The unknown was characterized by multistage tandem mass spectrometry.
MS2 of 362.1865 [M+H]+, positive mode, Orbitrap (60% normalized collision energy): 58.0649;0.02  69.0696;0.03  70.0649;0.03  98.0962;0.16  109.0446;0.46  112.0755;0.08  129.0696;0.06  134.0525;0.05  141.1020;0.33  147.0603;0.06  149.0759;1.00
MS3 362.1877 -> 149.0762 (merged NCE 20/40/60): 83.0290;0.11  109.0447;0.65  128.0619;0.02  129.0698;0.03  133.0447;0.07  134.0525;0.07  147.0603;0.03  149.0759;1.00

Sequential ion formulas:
C19H25FN3O3+ -(C9H15N3O3)-> C10H10F+
Question: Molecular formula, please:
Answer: C19H24FN3O3
Question: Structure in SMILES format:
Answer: CCC1(CC)NC(=O)N(CC(=O)NC2CCCc3ccc(F)cc32)C1=O
